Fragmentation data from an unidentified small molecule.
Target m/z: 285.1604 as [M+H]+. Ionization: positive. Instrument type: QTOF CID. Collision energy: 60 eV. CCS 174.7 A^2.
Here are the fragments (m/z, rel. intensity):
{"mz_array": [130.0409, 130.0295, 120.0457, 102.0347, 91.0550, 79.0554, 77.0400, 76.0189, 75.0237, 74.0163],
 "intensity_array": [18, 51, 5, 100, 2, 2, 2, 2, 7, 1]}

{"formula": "C17H20N2O2", "smiles": "N#Cc1cccc(C(=O)N2CCC3(CCOCC3)CC2)c1", "name": "3-{3-oxa-9-azaspiro[5.5]undecane-9-carbonyl}benzonitrile"}
